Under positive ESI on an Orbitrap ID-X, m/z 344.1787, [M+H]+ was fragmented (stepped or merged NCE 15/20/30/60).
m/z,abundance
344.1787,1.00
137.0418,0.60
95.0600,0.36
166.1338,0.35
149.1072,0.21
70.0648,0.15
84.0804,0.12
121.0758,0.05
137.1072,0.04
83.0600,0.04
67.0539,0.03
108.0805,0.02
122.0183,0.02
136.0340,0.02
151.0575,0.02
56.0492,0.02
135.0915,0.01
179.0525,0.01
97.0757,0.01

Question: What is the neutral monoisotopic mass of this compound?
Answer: 343.1718
Question: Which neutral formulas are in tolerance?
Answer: C11H21N9O4 (-0.7 ppm), C11H29N5O3S2 (+0.7 ppm), C19H25N3OS (-1.2 ppm), C16H23F2N3O3 (+2.0 ppm), C13H28Cl2FN5 (+2.5 ppm); 20 CHNOPSFCl formulas within 5 ppm
Question: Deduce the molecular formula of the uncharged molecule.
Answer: C19H25N3OS
Question: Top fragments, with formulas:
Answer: 166.1338 C9H16N3+, 137.0418 C8H9S+, 95.0600 C5H7N2+
Question: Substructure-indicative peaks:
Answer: 84.0804 = tetrahydropyridinium (piperidine type)
Question: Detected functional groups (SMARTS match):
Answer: amide; thioether; benzene ring; piperidine; pyrazole
Question: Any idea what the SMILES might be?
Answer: CSc1ccc(CCC(=O)N2CCCC(c3cnn(C)c3)C2)cc1
